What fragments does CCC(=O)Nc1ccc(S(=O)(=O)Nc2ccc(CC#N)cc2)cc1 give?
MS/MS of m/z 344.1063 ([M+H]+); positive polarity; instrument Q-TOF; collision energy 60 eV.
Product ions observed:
105.071 100
144.058 40
77.041 37
158.072 37
108.044 36
79.057 30
130.066 27
92.050 24
215.063 22
100.077 20
93.053 16
123.079 4
135.024 4
207.138 4
217.007 4
197.070 4
CCS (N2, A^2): 244.2
